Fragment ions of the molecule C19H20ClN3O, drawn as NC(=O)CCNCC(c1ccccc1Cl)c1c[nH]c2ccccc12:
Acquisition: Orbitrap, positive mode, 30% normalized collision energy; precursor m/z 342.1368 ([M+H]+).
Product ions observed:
major (above 30% of base peak): 101.071 [C4H9N2O+]; 254.073 [C16H13ClN+]. moderate (5-30%): 84.044 [C4H6NO+]; 218.097 [C16H12N+]; 219.105 [C16H13N+]. minor (below 5%): 42.034 [C2H4N+]; 242.073 [C15H13ClN+].
